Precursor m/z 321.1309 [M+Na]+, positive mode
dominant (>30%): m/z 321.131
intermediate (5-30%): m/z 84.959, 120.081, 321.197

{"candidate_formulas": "C15H22O6 (+0.1 ppm), C9H23FN6S2 (+2.4 ppm), C16H23FO2S (+4.7 ppm); 16 CHNOPSFCl formulas within 5 ppm", "formula": "C15H22O6", "rdbe": "5", "instrument": "Orbitrap ID-X", "collision_energy": "stepped or merged NCE 20/45/60"}
